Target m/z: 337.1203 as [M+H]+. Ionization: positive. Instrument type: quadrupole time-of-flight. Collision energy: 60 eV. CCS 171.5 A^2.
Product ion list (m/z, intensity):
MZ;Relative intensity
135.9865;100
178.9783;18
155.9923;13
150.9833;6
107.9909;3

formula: C14H19F3N2O2S
smiles: CCC1CN(CCNC(=O)c2cscc2C(F)(F)F)CCO1
name: N-[2-(2-ethylmorpholin-4-yl)ethyl]-4-(trifluoromethyl)thiophene-3-carboxamide
